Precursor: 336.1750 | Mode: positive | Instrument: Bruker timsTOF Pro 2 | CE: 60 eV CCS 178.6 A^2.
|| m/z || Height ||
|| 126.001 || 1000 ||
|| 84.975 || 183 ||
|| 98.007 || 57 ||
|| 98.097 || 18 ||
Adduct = [M+H]+
Neutral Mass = 335.1667
Formula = C17H25N3O2S
Precursor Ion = C17H26N3O2S+
Smiles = CC(=O)N(C1CCC1)C1CCCN(C(=O)c2csnc2C)CC1
